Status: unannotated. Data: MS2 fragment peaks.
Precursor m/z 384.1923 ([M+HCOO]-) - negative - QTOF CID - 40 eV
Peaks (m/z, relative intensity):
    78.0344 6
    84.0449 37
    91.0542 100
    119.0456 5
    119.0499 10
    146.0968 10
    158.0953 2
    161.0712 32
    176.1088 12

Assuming [M+HCOO]-, subtracting the adduct gives 384.1923 - 44.9982 = 339.1941 Da for the neutral.
My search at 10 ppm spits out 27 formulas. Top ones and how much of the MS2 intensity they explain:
C15H26ClN7 +0.8 ppm, 100%
C20H25N3O2 -1.7 ppm, 100%
C13H25N9S -3.7 ppm, 100%
C16H21N9 +6.2 ppm, 100%
Fragment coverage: C20H25N3O2 equals C16H21N9. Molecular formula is C20H25N3O2 (-1.7 ppm, RDBE 10).
Taking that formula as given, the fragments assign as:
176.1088 C11H14NO-, loss of C10H12N2O3
161.0712 C9H9N2O-, loss of C12H17NO3
146.0968 C10H12N-, loss of C11H14N2O4
119.0499 C8H7O-, loss of C13H19N3O3
91.0542 C7H7-, loss of C14H19N3O4
84.0449 C4H6NO-, loss of C17H20N2O3
78.0344 C5H4N-, loss of C16H22N2O4
Best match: CCC(NC(=O)N1CCOC(Cc2ccccc2)C1)c1ccncc1 [C20H25N3O2]
